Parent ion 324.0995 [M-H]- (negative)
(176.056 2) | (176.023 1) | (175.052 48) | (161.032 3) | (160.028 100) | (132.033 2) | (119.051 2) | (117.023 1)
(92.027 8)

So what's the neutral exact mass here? 325.1063. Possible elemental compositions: C11H21Cl2N5O2 (-1.4 ppm), C17H15N3O4 (+1.6 ppm), C18H11N7 (-2.5 ppm), C12H16ClN7O2 (+4.2 ppm), C12H21F2N3OS2 (-8.1 ppm); 55 CHNOPSFCl formulas within 10 ppm. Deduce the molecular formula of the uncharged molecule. C17H15N3O4. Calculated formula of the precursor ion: C17H14N3O4-. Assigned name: 3-methoxy-N-[4-(4-methoxyphenyl)-1,2,5-oxadiazol-3-yl]benzamide. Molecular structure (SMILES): COc1ccc(-c2nonc2NC(=O)c2cccc(OC)c2)cc1. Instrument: Bruker timsTOF Pro 2. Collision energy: 40 eV. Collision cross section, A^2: 179.4.
